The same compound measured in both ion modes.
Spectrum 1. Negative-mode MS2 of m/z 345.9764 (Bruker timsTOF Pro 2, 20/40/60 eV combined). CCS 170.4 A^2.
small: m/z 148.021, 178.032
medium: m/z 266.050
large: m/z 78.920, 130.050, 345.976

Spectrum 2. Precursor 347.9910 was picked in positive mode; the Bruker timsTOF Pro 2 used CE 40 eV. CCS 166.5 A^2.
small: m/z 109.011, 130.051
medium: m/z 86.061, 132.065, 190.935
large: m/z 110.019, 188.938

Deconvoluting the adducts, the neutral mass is 346.9837 from 345.9764 as [M-H]-; 346.9837 from 347.9910 as [M+H]+.
Q: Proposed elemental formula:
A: C12H14BrNO4S
Q: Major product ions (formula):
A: from the [M-H]- precursor, 266.050 C12H12NO4S-; 178.032 C9H8NOS-; 130.050 C5H8NO3-; 78.920 Br-
Q: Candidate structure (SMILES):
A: CC(C(=O)N1CCOC(C(=O)O)C1)c1ccc(Br)s1
